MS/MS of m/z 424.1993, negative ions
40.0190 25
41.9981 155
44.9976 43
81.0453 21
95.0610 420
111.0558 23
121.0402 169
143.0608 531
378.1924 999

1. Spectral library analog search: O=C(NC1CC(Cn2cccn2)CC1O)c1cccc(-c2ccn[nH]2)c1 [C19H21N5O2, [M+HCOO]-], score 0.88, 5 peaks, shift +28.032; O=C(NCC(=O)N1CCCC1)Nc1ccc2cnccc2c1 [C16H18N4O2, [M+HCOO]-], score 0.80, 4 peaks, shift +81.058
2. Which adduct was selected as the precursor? [M+HCOO]-
3. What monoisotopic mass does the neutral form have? 379.2008
4. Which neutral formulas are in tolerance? C13H27ClFN9O (0.0 ppm), C21H25N5O2 (+0.7 ppm), C13H26F5N5O2 (+1.1 ppm), C18H29ClF3N3 (+2.3 ppm); 23 CHNOPSFCl formulas within 5 ppm
5. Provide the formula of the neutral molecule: C21H25N5O2
6. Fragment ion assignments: 378.1924 C21H24N5O2-; 143.0608 C9H7N2-; 95.0610 C5H7N2-
7. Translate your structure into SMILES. Cc1cc(CC(=O)NC2CC(Cn3ccnc3-c3ccccc3)CC2O)n[nH]1
8. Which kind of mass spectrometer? Orbitrap ID-X, MSn scans merged into one pseudo-MS2
9. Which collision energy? merged NCE 15/20/40/60
